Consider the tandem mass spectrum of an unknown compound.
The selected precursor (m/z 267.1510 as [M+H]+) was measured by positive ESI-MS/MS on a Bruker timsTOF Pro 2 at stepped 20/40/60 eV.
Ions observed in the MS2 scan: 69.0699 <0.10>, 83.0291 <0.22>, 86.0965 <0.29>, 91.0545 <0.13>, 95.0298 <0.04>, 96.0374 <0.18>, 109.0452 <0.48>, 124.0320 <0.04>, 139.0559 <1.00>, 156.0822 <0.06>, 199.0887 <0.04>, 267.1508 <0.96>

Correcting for [M+H]+, the parent compound comes out at 267.1510 - 1.0073 = 266.1437 Da.
Accurate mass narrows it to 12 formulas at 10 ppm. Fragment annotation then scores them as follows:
C7H19FN8S -0.1 ppm, 73%
C14H19FN2O2 +2.5 ppm, 100%
C7H16F2N8O +8.3 ppm, 75%
Top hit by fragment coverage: C14H19FN2O2 [+2.5 ppm, RDBE 6]
Fragment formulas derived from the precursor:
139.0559 C8H8FO+, loss of C6H12N2O
109.0452 C7H6F+, loss of C7H14N2O2; fluorobenzyl
96.0374 C6H5F+, loss of C8H15N2O2
86.0965 C5H12N+, loss of C9H8FNO2
83.0291 C5H4F+, loss of C9H16N2O2
Substructure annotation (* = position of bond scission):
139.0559 *Cc1cc(F)cc(OC)c1
109.0452 *Cc1cc(*)cc(F)c1
96.0374 *c1cc(*)cc(F)c1
86.0965 *NCCC1CC1
Conclusion: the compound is COc1cc(F)cc(CNC(=O)NCCC2CC2)c1, formula C14H19FN2O2.
